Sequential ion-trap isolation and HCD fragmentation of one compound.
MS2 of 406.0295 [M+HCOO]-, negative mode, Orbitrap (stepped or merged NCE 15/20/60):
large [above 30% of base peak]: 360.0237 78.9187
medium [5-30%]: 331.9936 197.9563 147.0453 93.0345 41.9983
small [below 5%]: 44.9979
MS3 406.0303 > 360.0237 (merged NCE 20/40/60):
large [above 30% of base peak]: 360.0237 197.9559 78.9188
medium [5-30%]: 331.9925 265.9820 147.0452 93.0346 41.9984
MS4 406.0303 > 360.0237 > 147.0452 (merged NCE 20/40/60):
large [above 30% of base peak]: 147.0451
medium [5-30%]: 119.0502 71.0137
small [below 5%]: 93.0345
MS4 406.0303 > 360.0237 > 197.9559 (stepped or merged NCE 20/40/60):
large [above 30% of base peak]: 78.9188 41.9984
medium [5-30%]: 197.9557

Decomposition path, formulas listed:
C18H17BrNO5- -(CH2O2)-> C17H15BrNO3- -(C8H8BrNO)-> C9H7O2-
C18H17BrNO5- -(CH2O2)-> C17H15BrNO3- -(C10H10O2)-> C7H5BrNO-
Formula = C17H16BrNO3
Smiles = O=C(NCC1(O)CCOc2ccccc21)c1cccc(Br)c1
